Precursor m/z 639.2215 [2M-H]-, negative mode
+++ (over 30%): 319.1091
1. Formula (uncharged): C19H16N2O3
2. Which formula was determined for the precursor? C38H31N4O6-
3. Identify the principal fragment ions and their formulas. 319.1091 C19H15N2O3-
4. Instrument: Bruker timsTOF Pro 2
5. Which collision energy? 20 eV
6. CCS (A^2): 246.5
